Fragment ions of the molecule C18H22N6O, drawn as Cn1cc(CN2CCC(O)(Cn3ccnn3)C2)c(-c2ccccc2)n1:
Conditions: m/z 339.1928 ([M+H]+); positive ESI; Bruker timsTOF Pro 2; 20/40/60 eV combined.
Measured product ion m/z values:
<ions>
<Peak mz="171.093" intensity="100" assignment="C11H11N2+"/>
<Peak mz="130.066" intensity="14"/>
<Peak mz="103.055" intensity="5"/>
<Peak mz="144.082" intensity="5"/>
<Peak mz="115.055" intensity="4"/>
<Peak mz="154.066" intensity="4" assignment="C11H8N+"/>
<Peak mz="127.055" intensity="3"/>
<Peak mz="156.069" intensity="2" assignment="C10H8N2+"/>
</ions>
Collision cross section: 178.4
